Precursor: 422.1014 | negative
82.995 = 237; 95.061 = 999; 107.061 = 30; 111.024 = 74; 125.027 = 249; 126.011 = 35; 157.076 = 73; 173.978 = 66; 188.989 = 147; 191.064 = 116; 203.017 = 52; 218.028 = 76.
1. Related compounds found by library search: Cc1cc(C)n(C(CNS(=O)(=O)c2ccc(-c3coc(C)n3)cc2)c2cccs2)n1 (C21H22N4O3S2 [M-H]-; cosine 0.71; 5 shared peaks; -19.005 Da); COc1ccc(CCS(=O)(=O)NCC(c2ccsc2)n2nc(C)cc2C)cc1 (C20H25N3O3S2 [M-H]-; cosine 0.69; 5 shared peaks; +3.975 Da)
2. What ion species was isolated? [M-H]-
3. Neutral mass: 423.1087
4. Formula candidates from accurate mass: C19H22FN3O3S2 (0.0 ppm), C20H26NO3PS2 (-1.2 ppm), C19H25ClF3NS2 (+4.2 ppm); 106 CHNOPSFCl formulas within 5 ppm
5. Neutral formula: C19H22FN3O3S2
6. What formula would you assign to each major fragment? 82.995 C4H3S-
7. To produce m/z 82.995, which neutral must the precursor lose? C15H18FN3O3S
8. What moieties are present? sulfonamide, benzene ring, thiophene, pyrazole, aryl fluoride
9. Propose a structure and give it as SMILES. CCOc1ccc(S(=O)(=O)NCC(c2ccsc2)n2nc(C)cc2C)cc1F
10. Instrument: Orbitrap ID-X
11. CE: NCE 60%
